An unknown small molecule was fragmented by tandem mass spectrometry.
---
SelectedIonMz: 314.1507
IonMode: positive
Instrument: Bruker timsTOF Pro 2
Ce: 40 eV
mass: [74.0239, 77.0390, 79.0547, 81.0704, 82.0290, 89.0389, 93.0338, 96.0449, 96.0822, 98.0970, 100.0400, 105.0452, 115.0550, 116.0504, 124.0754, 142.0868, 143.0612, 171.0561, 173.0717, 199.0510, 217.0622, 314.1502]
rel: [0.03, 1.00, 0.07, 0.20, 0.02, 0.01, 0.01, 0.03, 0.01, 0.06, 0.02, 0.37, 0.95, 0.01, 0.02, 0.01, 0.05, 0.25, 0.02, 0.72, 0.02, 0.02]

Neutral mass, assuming [M+H]+: 314.1507 - 1.0073 = 313.1434 Da.
34 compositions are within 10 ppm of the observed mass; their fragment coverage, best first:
C17H19N3O3 +2.5 ppm, 99%
C10H16FN9O2 +7.4 ppm, 93%
C12H20ClN7O +5.2 ppm, 90%
Since C17H19N3O3 explains more fragment intensity than any rival, it was chosen (+2.5 ppm, RDBE 10).
Taking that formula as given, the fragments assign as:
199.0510 C11H7N2O2+, loss of C6H13NO
171.0561 C10H7N2O+, loss of C7H13NO2
81.0704 C6H9+, loss of C11H11N3O3
79.0547 C6H7+, loss of C11H13N3O3
77.0390 C6H5+, loss of C11H15N3O3; phenyl
Give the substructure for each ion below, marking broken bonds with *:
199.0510 *C(=O)c1ccc(=O)n(-c2ccccc2)n1
171.0561 *c1ccc(=O)n(-c2ccccc2)n1
79.0547 *c1ccccc1
77.0390 *c1ccccc1
Correct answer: CC1CCC(O)CN1C(=O)c1ccc(=O)n(-c2ccccc2)n1 with formula C17H19N3O3
